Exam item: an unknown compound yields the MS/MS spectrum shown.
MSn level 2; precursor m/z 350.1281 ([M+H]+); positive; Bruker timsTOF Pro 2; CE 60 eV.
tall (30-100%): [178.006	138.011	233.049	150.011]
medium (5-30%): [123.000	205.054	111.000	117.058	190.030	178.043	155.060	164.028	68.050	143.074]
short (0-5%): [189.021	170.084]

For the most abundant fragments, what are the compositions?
233.049 C12H10ClN2O+; 205.054 C11H10ClN2+; 189.021 C10H6ClN2+; 170.084 C11H10N2+; 155.060 C10H7N2+; 111.000 C6H4Cl+; 68.050 C4H6N+
Which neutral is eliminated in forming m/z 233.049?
C5H11NO2
Determine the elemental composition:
C17H20ClN3O3
What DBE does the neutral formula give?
9
Substructures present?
amide; alcohol; benzene ring; imidazole; aryl chloride
Structure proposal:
CCc1[nH]c(-c2ccc(Cl)cc2)nc1C(=O)N(C)C1COCC1O
